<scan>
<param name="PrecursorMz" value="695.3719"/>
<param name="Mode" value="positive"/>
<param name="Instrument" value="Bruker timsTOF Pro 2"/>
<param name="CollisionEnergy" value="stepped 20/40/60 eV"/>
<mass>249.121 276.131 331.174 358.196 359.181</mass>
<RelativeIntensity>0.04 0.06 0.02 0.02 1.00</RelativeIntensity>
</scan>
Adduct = [2M+Na]+
Formula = C15H24N6O3
Fragments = 359.181 C15H24N6NaO3+; 249.121 C11H18N2NaO3+
Rdbe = 7
Smiles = CC1CN(C(=O)NCc2nnnn2C2CC2)CC2(CCCOC2)O1
